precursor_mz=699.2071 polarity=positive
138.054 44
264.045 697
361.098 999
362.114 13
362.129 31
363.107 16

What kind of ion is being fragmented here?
[2M+Na]+
What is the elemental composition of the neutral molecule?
C16H16F2N2O4
Annotate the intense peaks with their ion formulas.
138.054 C7H8NO2+
Structure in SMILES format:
O=C(O)C1CCCN1C(=O)C1CCN(c2ccc(F)c(F)c2)C1=O
MS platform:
Bruker timsTOF Pro 2
CE:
60 eV
Collision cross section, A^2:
238.0
